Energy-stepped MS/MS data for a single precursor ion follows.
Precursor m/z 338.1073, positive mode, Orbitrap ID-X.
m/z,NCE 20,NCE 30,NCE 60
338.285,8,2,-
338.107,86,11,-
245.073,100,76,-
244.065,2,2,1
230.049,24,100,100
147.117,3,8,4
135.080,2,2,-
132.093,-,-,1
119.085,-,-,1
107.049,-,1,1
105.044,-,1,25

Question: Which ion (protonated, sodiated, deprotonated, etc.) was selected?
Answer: [M+H]+
Question: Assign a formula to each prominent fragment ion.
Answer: 230.049 C10H8N5S+
Question: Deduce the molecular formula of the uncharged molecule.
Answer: C17H15N5OS
Question: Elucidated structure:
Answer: CCC(Oc1ccccc1)c1nn2c(-c3cccnc3)nnc2s1
Question: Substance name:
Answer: 6-(1-phenoxypropyl)-3-(pyridin-3-yl)[1,2,4]triazolo[3,4-b][1,3,4]thiadiazole
